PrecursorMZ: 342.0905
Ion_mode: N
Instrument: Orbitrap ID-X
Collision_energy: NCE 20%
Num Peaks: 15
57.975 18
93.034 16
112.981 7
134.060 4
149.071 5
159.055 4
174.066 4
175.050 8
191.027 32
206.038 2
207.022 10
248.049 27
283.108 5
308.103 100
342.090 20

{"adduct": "[M-H]-", "formula": "C17H17N3O3S", "smiles": "C(=S)(NNC(=O)c1ccc(C)cc1)NC(=O)COc1ccccc1"}
